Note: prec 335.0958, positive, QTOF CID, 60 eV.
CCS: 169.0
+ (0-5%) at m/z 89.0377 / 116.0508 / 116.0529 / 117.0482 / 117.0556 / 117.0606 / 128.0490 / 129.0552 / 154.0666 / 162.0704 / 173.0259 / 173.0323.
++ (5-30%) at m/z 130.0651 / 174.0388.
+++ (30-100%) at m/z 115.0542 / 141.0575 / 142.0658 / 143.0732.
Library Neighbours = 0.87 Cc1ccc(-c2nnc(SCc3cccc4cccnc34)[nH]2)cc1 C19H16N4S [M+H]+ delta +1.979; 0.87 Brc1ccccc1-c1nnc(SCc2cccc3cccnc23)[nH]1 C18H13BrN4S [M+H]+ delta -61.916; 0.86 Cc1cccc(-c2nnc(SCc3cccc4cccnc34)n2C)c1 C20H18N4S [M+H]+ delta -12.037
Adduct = [M+H]+
Candidate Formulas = C18H14N4OS (-0.9 ppm), C10H12F6N4O2 (+6.2 ppm), C10H18F4N4S2 (-7.1 ppm); 88 CHNOPSFCl formulas within 10 ppm
Formula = C18H14N4OS
Fragments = 143.0732 C10H9N+, 142.0658 C10H8N+, 141.0575 C10H7N+
Smiles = Oc1ccccc1-c1nnc(SCc2ccc3ncccc3c2)[nH]1
